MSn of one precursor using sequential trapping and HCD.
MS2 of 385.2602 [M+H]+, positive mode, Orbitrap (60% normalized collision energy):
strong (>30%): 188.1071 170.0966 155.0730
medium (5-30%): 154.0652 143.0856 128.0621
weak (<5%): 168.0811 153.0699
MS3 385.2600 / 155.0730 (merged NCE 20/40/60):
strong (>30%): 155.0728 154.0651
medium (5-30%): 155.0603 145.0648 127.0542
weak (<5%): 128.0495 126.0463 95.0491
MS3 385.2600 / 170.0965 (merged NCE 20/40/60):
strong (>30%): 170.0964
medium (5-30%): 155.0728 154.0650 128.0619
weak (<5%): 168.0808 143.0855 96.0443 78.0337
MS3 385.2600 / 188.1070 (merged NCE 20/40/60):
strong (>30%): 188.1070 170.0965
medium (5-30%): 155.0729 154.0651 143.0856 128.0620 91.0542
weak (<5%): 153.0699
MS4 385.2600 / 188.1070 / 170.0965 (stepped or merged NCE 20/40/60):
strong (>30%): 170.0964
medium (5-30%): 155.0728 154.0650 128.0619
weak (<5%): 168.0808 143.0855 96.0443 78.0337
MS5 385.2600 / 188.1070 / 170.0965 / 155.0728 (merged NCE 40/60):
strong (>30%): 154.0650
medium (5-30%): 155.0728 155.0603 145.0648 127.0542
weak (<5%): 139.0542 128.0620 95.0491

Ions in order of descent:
C22H33N4O2+, minus C11H24N3O2 gives C11H9N+
C22H33N4O2+, minus C10H21N3O2 gives C12H12N+
C22H33N4O2+, minus C10H19N3O gives C12H14NO+, minus H2O gives C12H12N+, minus CH3 gives C11H9N+
So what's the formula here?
C22H32N4O2
Suggested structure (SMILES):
CN1CCC(N2CCC(NC(=O)c3cc(C)ccc3N3CCCC3)CC2)C1=O
